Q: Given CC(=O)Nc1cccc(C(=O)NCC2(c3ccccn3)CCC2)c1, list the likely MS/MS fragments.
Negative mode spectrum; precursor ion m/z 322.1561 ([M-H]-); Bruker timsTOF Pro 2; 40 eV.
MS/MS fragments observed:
strong (>30%): 294.125 [C17H16N3O2-] 252.114 [C15H14N3O-] 147.056 [C8H7N2O-] 134.061 [C8H8NO-]
medium (5-30%): 322.155 [C19H20N3O2-] 278.094 [C16H12N3O2-] 189.068 [C10H9N2O2-] 187.051 159.056 [C9H7N2O-] 145.041 [C8H5N2O-] 132.082 [C9H10N-] 131.061 [C8H7N2-] 104.050 [C7H6N-] 92.050 [C6H6N-]
weak (<5%): 118.030 [C7H4NO-]
